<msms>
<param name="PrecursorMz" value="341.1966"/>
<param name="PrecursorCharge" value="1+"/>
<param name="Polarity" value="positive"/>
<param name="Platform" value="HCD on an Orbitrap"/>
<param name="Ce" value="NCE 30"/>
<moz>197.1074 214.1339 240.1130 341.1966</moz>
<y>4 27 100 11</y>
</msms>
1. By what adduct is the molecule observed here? [M+H]+
2. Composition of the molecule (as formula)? C19H24N4O2
3. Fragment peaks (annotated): 240.1130 C14H14N3O+; 214.1339 C13H16N3+; 197.1074 C13H13N2+
4. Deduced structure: O=C(NCC1CCCO1)N1CCC(c2ccc3cccnc3n2)CC1
5. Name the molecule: 4-(1,8-naphthyridin-2-yl)-N-[(oxolan-2-yl)methyl]piperidine-1-carboxamide
